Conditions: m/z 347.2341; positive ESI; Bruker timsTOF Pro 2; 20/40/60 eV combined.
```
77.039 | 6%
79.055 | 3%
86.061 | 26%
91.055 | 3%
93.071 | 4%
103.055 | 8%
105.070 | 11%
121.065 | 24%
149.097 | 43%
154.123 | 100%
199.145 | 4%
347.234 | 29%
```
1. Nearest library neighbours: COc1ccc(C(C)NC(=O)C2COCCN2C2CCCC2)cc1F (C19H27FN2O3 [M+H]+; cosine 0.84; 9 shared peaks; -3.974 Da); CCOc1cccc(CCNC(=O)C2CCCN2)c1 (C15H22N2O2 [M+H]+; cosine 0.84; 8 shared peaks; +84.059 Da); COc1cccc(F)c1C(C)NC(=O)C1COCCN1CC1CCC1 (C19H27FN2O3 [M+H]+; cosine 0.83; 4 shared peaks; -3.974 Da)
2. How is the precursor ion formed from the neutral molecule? [M+H]+
3. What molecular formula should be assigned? C20H30N2O3
4. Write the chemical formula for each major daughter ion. 154.123 C9H16NO+, 149.097 C10H13O+, 121.065 C8H9O+, 105.070 C8H9+, 103.055 C8H7+, 93.071 C7H9+, 86.061 C4H8NO+, 77.039 C6H5+
5. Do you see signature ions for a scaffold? 91.055 = benzyl/tropylium; 77.039 = phenyl
6. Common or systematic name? 4-cyclopentyl-N-[1-(2-ethoxyphenyl)ethyl]morpholine-3-carboxamide
7. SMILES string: N(C(=O)C1COCCN1C1CCCC1)C(C)c1ccccc1OCC
